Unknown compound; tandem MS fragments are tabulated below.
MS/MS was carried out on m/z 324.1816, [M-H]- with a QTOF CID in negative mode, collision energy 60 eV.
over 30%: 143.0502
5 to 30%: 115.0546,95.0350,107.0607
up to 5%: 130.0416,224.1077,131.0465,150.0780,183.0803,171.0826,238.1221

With [M-H]- as the ion type, we get M = 324.1816 + 1.0073 = 325.1889.
Candidates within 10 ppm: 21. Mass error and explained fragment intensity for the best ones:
C18H23N5O -4.3 ppm, 99%
C15H24FN5O2 -7.8 ppm, 99%
C16H28N3O2P -9.3 ppm, 96%
Result: C18H23N5O (-4.3 ppm, RDBE 10). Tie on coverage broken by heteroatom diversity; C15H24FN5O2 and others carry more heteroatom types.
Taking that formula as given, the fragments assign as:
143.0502 C10H7O-, loss of C8H15N5
115.0546 C9H7-, loss of C9H15N5O
95.0350 C3H3N4-, loss of C15H19NO
On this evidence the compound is 1-[1-(2-methylphenyl)cyclobutanecarbonyl]-3-(1H-1,2,3,4-tetrazol-5-yl)piperidine (C18H23N5O), SMILES Cc1ccccc1C1(C(=O)N2CCCC(c3nnn[nH]3)C2)CCC1.
